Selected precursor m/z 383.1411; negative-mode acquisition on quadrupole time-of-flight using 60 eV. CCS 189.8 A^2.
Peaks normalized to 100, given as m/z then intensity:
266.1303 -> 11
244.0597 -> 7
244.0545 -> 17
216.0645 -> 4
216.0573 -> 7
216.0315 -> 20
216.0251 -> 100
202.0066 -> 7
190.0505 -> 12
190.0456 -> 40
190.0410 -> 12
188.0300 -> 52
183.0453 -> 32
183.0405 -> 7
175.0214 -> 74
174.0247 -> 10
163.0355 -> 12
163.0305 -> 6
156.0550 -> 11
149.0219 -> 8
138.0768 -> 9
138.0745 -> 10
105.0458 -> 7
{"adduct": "[M-H]-", "candidate_formulas": "C17H20N8OS (+0.8 ppm), C15H30FN2O2PS2 (+3.5 ppm), C16H31Cl2N2O2P (-4.3 ppm), C16H19F3N6O2 (-9.8 ppm); 111 CHNOPSFCl formulas within 10 ppm", "formula": "C17H20N8OS", "rdbe": "12", "smiles": "n1nc(C2CCN(C(=O)C3CCCN3c3ncnc4sc(C)cc34)C2)n[nH]1"}
